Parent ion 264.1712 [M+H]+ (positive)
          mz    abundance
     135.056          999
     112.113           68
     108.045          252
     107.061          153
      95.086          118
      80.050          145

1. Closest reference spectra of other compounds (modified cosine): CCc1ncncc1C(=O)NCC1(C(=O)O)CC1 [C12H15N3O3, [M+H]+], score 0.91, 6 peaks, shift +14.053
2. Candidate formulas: C14H21N3O2 (+2.1 ppm), C11H22FN3O3 (-2.3 ppm), C13H26ClNO2 (-4.9 ppm); 7 CHNOPSFCl formulas within 10 ppm
3. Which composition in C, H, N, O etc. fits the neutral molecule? C14H21N3O2
4. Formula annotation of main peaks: 135.056 C7H7N2O+, 112.113 C7H14N+, 108.045 C6H6NO+, 107.061 C6H7N2+, 95.086 C7H11+, 80.050 C5H6N+
5. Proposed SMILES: CCc1ncncc1C(=O)NCC1CCCCC1O
6. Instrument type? Bruker timsTOF Pro 2
7. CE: 40 eV
8. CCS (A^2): 167.9
